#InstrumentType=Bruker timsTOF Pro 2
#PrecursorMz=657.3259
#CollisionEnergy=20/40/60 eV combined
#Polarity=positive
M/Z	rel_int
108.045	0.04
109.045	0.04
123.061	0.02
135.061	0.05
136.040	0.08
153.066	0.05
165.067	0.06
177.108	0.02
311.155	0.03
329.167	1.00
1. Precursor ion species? [2M+H]+
2. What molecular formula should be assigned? C19H21FN2O2
3. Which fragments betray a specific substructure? 109.045 = fluorobenzyl
4. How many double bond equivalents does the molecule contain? 10
5. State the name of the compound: 6-{2-[(3-fluorophenyl)methyl]-2-methylpyrrolidine-1-carbonyl}-4-methylpyridin-2-ol
6. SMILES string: Cc1cc(O)nc(C(=O)N2CCCC2(C)Cc2cccc(F)c2)c1
